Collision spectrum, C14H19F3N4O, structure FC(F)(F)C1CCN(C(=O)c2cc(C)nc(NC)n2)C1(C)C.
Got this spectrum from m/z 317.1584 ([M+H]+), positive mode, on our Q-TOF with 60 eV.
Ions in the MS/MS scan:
strong (>30%): 81.045 95.061 122.072
medium (5-30%): 98.060 109.045
